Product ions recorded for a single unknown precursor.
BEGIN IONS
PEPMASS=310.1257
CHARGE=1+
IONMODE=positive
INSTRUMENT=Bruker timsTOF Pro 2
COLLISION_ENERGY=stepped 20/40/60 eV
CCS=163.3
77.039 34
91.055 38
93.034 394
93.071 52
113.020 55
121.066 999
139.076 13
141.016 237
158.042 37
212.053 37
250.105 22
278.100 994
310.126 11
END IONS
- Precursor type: [M+H]+
- Neutral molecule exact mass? 309.1176
- Precursor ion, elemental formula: C16H18F2NO3+
- Exercise: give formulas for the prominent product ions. 278.100 C15H14F2NO2+; 158.042 C7H6F2NO+; 141.016 C7H3F2O+; 113.020 C6H3F2+; 93.034 C6H5O+
- Neutral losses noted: CH4O (methanol) to 278.100
- Based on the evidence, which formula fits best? C16H17F2NO3
- Rings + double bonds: 8
- Enter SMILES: C(=O)(NC1C2CCC(C2)C1C(=O)OC)c1c(F)cccc1F
